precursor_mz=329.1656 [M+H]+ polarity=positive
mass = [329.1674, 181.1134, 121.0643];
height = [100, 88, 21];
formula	C19H21FN2O2
fragments	181.1134 C10H14FN2+; 121.0643 C8H9O+
smiles	c1(CC(=O)N2CCN(c3ccc(F)cc3)CC2)ccccc1OC
instrument	Orbitrap ID-X
collision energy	NCE 15
